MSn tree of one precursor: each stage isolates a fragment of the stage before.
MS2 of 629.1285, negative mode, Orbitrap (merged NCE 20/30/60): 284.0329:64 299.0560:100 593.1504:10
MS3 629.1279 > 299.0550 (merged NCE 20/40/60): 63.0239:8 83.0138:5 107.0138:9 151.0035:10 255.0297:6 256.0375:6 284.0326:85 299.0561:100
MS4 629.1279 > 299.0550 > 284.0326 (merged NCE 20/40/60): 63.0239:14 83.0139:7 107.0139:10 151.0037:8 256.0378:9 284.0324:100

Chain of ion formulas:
C27H30ClO15- -(C11H19ClO9)-> C16H11O6- -(CH3)-> C15H8O6-
Adduct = [M+Cl]-
Formula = C27H30O15
Np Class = Shikimates and Phenylpropanoids / Flavonoids / Flavones
Name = 3'-Methoxyapiin
Smiles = COc1cc(-c2cc(=O)c3c(O)cc(OC4OC(CO)C(O)C(O)C4OC4OCC(O)(CO)C4O)cc3o2)ccc1O
Reported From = Apium graveolens
